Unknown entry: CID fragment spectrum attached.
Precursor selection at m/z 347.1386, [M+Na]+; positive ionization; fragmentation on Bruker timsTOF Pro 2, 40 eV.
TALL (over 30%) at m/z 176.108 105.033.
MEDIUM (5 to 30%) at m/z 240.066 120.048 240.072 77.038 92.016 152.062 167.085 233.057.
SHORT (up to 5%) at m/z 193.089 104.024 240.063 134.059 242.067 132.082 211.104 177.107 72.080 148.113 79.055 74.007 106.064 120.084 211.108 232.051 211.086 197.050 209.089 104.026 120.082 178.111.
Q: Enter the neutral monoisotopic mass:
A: 324.1508
Q: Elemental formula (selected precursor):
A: C16H24N2NaO3S+
Q: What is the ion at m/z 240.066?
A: C9H15NNaO3S+
Q: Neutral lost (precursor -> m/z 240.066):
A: C7H9N
Q: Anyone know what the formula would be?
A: C16H24N2O3S
Q: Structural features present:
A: amide, primary amine, benzene ring
Q: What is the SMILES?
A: CCC1CN(C(=O)Cc2ccc(CN)cc2)CC(C)S1(=O)=O
Q: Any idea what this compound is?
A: 4-{2-[4-(aminomethyl)phenyl]acetyl}-2-ethyl-6-methyl-1lambda6-thiomorpholine-1,1-dione
